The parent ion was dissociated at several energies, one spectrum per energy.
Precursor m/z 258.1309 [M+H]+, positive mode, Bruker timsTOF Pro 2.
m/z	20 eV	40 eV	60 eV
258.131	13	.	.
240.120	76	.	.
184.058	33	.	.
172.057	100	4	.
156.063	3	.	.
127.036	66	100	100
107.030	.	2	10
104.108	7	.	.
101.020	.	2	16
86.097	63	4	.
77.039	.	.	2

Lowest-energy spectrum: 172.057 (C8H8F2NO+) on top. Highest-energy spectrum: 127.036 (C7H5F2+) on top.
1. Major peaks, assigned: 240.120 C13H16F2NO+, 184.058 C9H8F2NO+, 172.057 C8H8F2NO+, 127.036 C7H5F2+, 86.097 C5H12N+
2. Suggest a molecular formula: C13H17F2NO2
3. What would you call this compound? 2-(2,4-difluorophenyl)-N-(2-hydroxy-3-methylbutyl)acetamide
4. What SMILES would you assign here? CC(C)C(O)CNC(=O)Cc1ccc(F)cc1F
